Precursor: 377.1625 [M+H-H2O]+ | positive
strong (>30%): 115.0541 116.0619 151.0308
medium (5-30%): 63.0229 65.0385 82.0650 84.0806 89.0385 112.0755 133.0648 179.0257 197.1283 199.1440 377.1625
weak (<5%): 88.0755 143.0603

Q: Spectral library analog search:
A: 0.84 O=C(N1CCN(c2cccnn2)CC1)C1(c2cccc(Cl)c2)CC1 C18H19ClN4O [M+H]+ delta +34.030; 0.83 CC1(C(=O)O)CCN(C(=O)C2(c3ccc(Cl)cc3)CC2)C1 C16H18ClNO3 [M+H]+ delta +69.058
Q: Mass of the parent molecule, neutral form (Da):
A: 394.1659
Q: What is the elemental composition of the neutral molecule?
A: C20H27ClN2O4
Q: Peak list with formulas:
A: 151.0308 C9H8Cl+; 116.0619 C9H8+; 115.0541 C9H7+
Q: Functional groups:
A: amide, alcohol, benzene ring, piperidine, morpholine, aryl chloride
Q: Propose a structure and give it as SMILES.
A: CCC(O)(C(=O)N1CCC(C(=O)N2CCOCC2)CC1)c1cccc(Cl)c1
Q: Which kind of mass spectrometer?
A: Orbitrap ID-X, MSn scans merged into one pseudo-MS2
Q: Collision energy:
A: NCE 20/30/40/60 merged
